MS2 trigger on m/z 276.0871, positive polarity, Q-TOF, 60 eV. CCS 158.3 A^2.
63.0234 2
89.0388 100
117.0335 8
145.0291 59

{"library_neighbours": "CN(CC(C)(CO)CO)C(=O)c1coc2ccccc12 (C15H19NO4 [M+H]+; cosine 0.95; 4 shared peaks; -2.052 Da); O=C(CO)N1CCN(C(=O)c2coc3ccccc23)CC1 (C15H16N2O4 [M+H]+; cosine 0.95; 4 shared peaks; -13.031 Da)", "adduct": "[M+H]+", "candidate_formulas": "C6H15ClFN5O4 (+0.6 ppm), C14H13NO5 (+1.6 ppm), C8H19Cl2N3O3 (-1.9 ppm), C8H14N5O4P (+5.4 ppm); 27 CHNOPSFCl formulas within 10 ppm", "formula": "C14H13NO5", "smiles": "O=C(O)C1COCCN1C(=O)c1coc2ccccc12"}
